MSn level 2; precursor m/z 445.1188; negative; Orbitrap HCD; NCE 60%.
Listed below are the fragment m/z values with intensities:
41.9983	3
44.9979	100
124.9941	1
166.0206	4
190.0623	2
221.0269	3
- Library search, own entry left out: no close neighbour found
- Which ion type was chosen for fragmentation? [M+HCOO]-
- Formula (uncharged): C19H20N4O4S
- Interpreted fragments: 166.0206 C7H6N2OS-, 41.9983 CNO-
- What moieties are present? amide; lactam; methoxy; thioether; benzene ring
- Structure, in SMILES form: COc1cccc(CNC(=O)Cn2ncc3c(c2=O)N(C2CC2)C(=O)CS3)c1
